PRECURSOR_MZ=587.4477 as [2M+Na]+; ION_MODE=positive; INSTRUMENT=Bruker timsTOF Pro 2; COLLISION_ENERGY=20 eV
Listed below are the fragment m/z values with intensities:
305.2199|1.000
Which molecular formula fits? C16H30N2O2. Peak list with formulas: 305.2199 C16H30N2NaO2+.
